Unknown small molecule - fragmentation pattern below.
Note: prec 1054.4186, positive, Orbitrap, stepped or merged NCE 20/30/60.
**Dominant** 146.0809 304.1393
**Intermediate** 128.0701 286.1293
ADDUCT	[M+H]+
NEUTRAL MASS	1053.4112
FORMULA	C42H71NO29
RDBE	8
CLASS	Organooxygen compounds / Carbohydrates and carbohydrate conjugates
SMILES	CC(C)CC(=O)OC1OC(CO)C(OC2OC(C)C(NC3C=C(CO)C(OC4OC(CO)C(OC5OC(CO)C(OC6OC(CO)C(O)C(O)C6O)C(O)C5O)C(O)C4O)C(O)C3O)C(O)C2O)C(O)C1O
